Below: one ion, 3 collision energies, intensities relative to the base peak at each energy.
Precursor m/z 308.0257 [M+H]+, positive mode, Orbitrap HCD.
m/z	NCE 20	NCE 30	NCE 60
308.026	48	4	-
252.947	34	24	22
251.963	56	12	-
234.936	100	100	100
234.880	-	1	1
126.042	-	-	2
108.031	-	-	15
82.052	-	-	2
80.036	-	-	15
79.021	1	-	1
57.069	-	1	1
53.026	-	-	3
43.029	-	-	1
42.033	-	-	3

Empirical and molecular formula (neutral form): C9H14IN3O
Annotated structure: CCC(C)NC(=O)c1nn(C)cc1I
Putative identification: N-(sec-butyl)-4-iodo-1-methyl-1H-pyrazole-3-carboxamide
